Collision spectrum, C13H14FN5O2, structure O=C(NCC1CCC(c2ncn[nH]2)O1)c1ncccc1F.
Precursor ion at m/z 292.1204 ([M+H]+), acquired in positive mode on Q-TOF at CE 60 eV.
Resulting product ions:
strong (>30%): 96.0251 [C5H3FN+]
medium (5-30%): 76.0190 92.0502 108.0568 124.0201 [C6H3FNO+] 134.0721
weak (<5%): 75.0112 80.0503 81.0457 82.0408 83.0486 [C5H7O+] 96.0561 [C4H6N3+] 98.0355 107.0610 114.0356 120.0566
CCS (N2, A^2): 162.9
